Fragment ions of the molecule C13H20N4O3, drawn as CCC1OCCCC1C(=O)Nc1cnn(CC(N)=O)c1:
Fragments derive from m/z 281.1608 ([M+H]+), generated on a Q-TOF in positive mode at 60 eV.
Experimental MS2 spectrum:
- (67.0296 0.17) C3H3N2+
- (67.0549 0.35) C5H7+
- (69.0453 0.34) C3H5N2+
- (71.0498 0.32) C4H7O+
- (77.0391 0.18) C6H5+
- (82.0406 0.12) C3H4N3+
- (83.0486 0.34) C5H7O+
- (85.0398 0.24)
- (91.0547 0.12) C7H7+
- (93.0705 0.24) C7H9+
- (94.0404 1.00) C4H4N3+
- (95.0859 0.76) C7H11+
- (96.0560 0.72) C4H6N3+
- (111.0671 0.47) C4H7N4+
- (119.0608 0.14)
- (122.0357 0.53) C5H4N3O+
Ion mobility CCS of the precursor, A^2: 173.0
